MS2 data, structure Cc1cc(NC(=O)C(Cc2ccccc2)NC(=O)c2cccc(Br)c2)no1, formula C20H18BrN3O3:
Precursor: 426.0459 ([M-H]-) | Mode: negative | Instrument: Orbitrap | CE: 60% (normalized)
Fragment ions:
41.998:4[CNO-] 78.918:100 82.016:3 82.029:4 96.019:33 96.032:6 97.040:15 235.957:4
